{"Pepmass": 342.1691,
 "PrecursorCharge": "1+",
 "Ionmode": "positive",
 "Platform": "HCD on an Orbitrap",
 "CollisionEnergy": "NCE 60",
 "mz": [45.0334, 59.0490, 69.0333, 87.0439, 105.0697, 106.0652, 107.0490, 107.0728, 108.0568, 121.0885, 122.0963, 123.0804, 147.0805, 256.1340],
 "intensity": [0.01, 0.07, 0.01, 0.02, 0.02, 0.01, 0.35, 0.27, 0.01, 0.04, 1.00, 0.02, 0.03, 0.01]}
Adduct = [M+H]+
Formula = C20H23NO4
Name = Efaproxiral
Smiles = Cc1cc(C)cc(NC(=O)Cc2ccc(OC(C)(C)C(=O)O)cc2)c1
